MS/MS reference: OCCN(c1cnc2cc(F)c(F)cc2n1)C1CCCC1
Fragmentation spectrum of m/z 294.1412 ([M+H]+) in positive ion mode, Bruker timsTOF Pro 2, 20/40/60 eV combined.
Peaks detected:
M/Z	69.0697	88.0182	128.0311	138.0155	154.0440	155.0425	165.0264	166.0241	167.0366	168.0492	181.0577	182.0547	208.0686	226.0792	294.1419
I	35	36	36	100	42	50	485	143	47	20	256	86	597	1000	521
assignment	C5H9+	-	-	-	-	-	C8H3F2N2+	-	-	-	-	C8H6F2N3+	C10H8F2N3+	C10H10F2N3O+	C15H18F2N3O+
